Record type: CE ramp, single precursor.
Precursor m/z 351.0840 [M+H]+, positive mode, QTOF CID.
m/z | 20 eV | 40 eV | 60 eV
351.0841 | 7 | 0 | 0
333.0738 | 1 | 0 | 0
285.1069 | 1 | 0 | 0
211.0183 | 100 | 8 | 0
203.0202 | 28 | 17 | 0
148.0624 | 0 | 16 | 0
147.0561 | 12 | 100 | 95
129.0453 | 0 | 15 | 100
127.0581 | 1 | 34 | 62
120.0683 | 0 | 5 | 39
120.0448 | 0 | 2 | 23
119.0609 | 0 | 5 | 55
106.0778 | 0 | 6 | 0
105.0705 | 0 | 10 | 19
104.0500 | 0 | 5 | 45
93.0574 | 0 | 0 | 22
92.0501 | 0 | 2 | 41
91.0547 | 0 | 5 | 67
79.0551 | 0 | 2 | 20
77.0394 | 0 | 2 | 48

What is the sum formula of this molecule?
C16H18N2O3S2
Compound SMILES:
CC(C)(C)c1ccc(S(=O)(=O)Nc2cccc3c2C(=O)NC3)s1
